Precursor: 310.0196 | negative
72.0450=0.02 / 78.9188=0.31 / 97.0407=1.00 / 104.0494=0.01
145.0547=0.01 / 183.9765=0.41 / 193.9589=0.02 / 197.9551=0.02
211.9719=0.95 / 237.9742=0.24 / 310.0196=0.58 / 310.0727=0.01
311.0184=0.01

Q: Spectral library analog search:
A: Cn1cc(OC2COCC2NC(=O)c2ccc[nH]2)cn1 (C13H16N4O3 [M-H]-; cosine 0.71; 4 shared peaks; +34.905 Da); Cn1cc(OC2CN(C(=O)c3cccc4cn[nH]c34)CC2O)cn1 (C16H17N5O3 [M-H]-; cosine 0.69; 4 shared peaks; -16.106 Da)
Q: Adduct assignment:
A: [M-H]-
Q: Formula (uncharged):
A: C12H14BrN3O2
Q: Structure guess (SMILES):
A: CCc1nnc(CNc2cc(Br)ccc2CO)o1
Q: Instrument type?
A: Bruker timsTOF Pro 2
Q: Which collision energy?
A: 20 eV
Q: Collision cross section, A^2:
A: 163.7
